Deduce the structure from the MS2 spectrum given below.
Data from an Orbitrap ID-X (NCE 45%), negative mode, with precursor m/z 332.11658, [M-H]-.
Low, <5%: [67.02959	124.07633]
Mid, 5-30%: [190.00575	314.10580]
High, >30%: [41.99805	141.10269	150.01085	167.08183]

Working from [M-H]-: M = 332.11658 + 1.0073 = 333.1239 Da.
formula_candidates=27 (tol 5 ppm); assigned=C17H20ClN3O2; error=-1.6 ppm; rdbe=9
Product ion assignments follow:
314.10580 C17H17ClN3O-, loss of water (H2O)
190.00575 C10H5ClNO-, loss of C7H14N2O
167.08183 C8H11N2O2-, loss of C9H8ClN
150.01085 C8H5ClN-, loss of C9H14N2O2
141.10269 C7H13N2O-, loss of C10H6ClNO
67.02959 C3H3N2-, loss of C14H16ClNO2
41.99805 CNO-, loss of C16H19ClN2O; cyanate
Annotation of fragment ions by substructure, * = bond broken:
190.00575 *C(=O)Cn1ccc2ccc(Cl)cc21
167.08183 *C(=O)NC1(C(N)=O)CCCCC1
150.01085 *n1ccc2ccc(Cl)cc21
141.10269 *NC1(C(N)=O)CCCCC1
The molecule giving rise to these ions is NC(=O)C1(NC(=O)Cn2ccc3ccc(Cl)cc32)CCCCC1 (C17H20ClN3O2).
